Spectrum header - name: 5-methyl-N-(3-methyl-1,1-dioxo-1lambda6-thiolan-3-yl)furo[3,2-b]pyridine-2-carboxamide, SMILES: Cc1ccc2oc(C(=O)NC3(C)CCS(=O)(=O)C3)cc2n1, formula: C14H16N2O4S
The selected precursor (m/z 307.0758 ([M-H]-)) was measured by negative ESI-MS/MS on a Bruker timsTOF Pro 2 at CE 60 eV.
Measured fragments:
intense (> 30 %) at m/z 78.9866 [CH3O2S-] 132.0450 [C8H6NO-].
moderate (5–30 %) at m/z 63.9629 [O2S-] 90.0348 [C6H4N-].
